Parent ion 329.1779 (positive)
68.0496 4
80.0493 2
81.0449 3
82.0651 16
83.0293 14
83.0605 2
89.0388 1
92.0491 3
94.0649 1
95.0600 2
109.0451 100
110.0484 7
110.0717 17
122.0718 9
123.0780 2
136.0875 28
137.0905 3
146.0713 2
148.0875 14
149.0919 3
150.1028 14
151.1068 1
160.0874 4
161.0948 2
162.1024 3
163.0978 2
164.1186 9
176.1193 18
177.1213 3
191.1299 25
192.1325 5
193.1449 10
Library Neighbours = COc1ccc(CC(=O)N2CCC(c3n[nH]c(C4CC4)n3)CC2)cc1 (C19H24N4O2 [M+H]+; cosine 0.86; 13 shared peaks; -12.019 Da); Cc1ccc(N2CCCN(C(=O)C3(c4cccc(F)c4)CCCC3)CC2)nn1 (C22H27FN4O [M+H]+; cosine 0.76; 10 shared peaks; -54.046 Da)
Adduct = [M+H]+
Formula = C18H21FN4O
Groups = amide, benzene ring, piperidine, aryl fluoride
Smiles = O=C(Cc1ccccc1F)N1CCC(c2n[nH]c(C3CC3)n2)CC1
Instrument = Bruker timsTOF Pro 2
Collision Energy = 60 eV
Ccs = 169.9
